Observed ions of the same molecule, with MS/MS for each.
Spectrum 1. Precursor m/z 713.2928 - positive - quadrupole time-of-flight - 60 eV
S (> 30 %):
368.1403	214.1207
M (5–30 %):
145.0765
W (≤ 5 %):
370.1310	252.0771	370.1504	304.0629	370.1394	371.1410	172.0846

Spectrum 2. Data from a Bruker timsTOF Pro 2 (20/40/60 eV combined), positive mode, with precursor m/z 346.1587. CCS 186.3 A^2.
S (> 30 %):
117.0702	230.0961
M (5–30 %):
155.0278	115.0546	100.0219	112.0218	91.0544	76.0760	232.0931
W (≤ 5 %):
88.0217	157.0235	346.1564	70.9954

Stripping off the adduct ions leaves 345.1518 from 713.2928 as [2M+Na]+; 345.1514 from 346.1587 as [M+H]+.
FORMULA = C18H23N3O2S
FRAGMENTS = from the [2M+Na]+ precursor, 368.1403 C18H23N3NaO2S+; 214.1207 C12H17NNaO+; 145.0765 C9H9N2+
SMILES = c1cccc2c1C(N(CCCO)C(=O)NCc1cnc(C)s1)CC2
NAME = 1-(2,3-dihydro-1H-inden-1-yl)-1-(3-hydroxypropyl)-3-[(2-methyl-1,3-thiazol-5-yl)methyl]urea
